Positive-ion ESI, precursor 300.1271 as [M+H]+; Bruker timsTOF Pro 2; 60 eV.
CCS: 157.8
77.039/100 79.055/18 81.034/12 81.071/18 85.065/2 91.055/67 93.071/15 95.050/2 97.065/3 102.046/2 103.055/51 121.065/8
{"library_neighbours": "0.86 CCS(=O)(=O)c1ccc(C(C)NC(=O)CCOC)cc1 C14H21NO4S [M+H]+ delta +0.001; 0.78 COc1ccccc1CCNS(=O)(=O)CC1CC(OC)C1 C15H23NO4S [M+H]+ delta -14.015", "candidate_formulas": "C14H21NO4S (+2.3 ppm), C17H18ClN3 (+3.0 ppm), C15H22FNS2 (+6.9 ppm), C14H22ClN3S (-8.3 ppm); 28 CHNOPSFCl formulas within 10 ppm", "formula": "C14H21NO4S", "fragments": "103.055 C8H7+, 91.055 C7H7+, 77.039 C6H5+", "smiles": "O=S(=O)(CC1CCCCO1)N1CCCC1c1ccco1"}
